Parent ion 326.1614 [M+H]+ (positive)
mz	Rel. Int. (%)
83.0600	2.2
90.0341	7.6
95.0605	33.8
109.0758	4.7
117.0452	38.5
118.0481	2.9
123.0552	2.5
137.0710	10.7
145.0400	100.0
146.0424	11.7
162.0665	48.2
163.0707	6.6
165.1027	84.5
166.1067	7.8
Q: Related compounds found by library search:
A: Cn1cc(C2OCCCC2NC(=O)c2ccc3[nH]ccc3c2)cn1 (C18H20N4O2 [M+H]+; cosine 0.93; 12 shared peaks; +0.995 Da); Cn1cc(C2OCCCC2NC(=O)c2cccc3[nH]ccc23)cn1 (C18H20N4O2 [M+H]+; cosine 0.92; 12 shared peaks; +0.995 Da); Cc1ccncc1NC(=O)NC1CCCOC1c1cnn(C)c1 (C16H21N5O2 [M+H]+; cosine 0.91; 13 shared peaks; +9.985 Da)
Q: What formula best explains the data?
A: C17H19N5O2
Q: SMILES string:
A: Cn1cc(C2OCCCC2NC(=O)c2cccc3[nH]cnc23)cn1
Q: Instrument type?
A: Bruker timsTOF Pro 2
Q: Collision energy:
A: stepped 20/40/60 eV
Q: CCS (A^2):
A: 178.3
